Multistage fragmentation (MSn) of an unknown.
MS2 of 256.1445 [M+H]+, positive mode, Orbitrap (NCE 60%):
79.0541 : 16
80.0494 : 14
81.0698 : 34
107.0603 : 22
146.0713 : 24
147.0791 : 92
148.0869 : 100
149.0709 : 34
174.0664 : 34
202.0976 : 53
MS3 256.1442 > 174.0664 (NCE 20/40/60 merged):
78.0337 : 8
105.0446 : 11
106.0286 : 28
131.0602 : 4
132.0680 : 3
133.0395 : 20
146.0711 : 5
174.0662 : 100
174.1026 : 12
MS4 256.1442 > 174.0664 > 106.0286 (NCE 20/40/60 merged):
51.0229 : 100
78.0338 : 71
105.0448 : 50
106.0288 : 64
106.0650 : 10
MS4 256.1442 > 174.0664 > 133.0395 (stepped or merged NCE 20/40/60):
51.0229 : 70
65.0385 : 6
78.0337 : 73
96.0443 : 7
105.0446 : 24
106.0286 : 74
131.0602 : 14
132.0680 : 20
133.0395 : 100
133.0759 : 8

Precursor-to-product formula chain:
C15H18N3O+ -(C6H10)-> C9H8N3O+ -(C2H3N)-> C7H5N2O+
Q: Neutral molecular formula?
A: C15H17N3O
Q: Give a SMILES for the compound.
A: [nH]1c(C)nc2ccc(NC(=O)C3CC4CC4C3)cc12
